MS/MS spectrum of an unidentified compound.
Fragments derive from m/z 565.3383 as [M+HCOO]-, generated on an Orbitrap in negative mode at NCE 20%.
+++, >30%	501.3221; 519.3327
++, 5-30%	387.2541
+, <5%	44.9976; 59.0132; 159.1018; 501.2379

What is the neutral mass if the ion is [M+HCOO]-? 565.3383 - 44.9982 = 520.3401 Da.
Mass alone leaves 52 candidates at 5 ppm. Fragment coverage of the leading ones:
C30H48O7 +0.2 ppm, 93%
C25H45N8O2P -0.4 ppm, 93%
C24H41FN10O2 +0.6 ppm, 93%
C31H52O2S2 -1.5 ppm, 93%
Equal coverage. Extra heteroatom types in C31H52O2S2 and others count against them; C30H48O7 stands (+0.2 ppm, RDBE 7).
Here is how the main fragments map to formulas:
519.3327 C30H47O7-, loss of formic acid from the adduct (CH2O2)
501.3221 C30H45O6-, loss of CH4O3
387.2541 C24H35O4-, loss of C7H14O5
59.0132 C2H3O2-, loss of C29H46O7
Annotated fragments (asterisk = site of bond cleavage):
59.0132 *C(O)C(*)O
The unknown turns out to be Cucurbitacin IIb; its formula is C30H48O7 and its SMILES is C12CC=C3C(CC(O)C(O)C3(C)C)C1(C)C(=O)CC1(C)C(C(C)(O)C(=O)CCC(C)(C)O)C(O)CC21C.
Stereoisomers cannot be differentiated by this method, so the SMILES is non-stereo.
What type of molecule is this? Lipids and lipid-like molecules > Steroids and steroid derivatives
